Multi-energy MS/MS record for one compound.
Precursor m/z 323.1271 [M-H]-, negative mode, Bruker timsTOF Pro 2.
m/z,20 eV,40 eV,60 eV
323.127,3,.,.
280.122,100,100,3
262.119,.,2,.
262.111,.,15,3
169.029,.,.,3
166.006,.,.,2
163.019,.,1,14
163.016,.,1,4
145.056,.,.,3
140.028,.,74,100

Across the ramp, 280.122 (C14H19ClN3O-) is the base peak at the low end and 140.028 (C7H7ClN-) at the high end.
FORMULA	C15H21ClN4O2
SMILES	Cc1cc(Cl)ccc1NC(=O)CN1CCCN(C(N)=O)CC1
